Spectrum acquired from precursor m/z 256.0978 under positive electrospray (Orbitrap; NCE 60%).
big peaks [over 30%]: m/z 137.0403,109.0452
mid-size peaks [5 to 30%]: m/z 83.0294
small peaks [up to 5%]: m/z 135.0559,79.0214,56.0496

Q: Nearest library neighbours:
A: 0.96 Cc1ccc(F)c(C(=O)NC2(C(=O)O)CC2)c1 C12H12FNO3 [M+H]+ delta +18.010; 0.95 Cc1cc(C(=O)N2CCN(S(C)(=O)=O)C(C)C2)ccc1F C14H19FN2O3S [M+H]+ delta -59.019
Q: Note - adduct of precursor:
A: [M+H]+
Q: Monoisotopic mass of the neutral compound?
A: 255.0907
Q: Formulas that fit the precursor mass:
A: C12H14FNO4 (-0.6 ppm), C8H19ClN3O2P (+0.7 ppm), C7H15ClFN5O2 (+2.7 ppm), C15H13NO3 (+3.8 ppm), C13H15F2NS (+4.7 ppm); 9 CHNOPSFCl formulas within 5 ppm
Q: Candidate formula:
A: C12H14FNO4
Q: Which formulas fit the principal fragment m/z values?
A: 137.0403 C8H6FO+; 109.0452 C7H6F+
Q: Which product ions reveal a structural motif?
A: 109.0452 = fluorobenzyl
Q: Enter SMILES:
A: Cc1ccc(F)c(C(=O)NCC(C)(O)C(=O)O)c1
